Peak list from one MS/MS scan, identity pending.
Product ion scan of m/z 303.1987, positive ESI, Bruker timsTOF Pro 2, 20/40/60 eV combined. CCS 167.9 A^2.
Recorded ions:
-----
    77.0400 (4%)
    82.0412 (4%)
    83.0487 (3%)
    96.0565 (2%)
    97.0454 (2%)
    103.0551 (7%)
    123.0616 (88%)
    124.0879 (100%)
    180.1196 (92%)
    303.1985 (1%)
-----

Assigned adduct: [M+H]+. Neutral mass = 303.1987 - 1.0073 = 302.1914 Da.
formula_candidates=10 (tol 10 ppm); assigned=C17H23FN4; error=+2.5 ppm; rdbe=8
My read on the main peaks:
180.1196 C11H15FN+, loss of C6H9N3
124.0879 C6H10N3+, loss of C11H14FN
123.0616 C8H8F+, loss of C9H16N4
103.0551 C8H7+, loss of C9H17FN4
82.0412 C3H4N3+, loss of C14H20FN
Q: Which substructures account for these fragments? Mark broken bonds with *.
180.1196 *C(C)(C)NCc1cc(C)ccc1F
124.0879 *c1nnc2n1CCCC2
123.0616 *Cc1cc(C)ccc1F
103.0551 *Cc1cc(C)ccc1*
ID: Cc1ccc(F)c(CNC(C)(C)c2nnc3n2CCCC3)c1  FORMULA: C17H23FN4
